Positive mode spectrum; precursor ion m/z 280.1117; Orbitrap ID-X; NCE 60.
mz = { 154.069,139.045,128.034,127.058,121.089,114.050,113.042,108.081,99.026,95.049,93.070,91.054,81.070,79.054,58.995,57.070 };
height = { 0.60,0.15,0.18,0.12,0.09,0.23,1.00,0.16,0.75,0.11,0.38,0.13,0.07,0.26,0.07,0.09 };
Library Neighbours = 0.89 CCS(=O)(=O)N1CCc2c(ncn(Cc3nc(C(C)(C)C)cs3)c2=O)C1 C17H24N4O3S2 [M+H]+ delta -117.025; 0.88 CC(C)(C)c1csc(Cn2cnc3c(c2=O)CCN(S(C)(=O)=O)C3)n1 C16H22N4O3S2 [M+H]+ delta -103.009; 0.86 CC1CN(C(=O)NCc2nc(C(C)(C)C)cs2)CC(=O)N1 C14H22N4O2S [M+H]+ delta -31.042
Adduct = [M+H]+
Formula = C13H17N3O2S
Precursor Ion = C13H18N3O2S+
Fragments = 154.069 C8H12NS+; 139.045 C7H9NS+; 57.070 C4H9+
Smiles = Cc1ocnc1C(=O)NCc1nc(C(C)(C)C)cs1
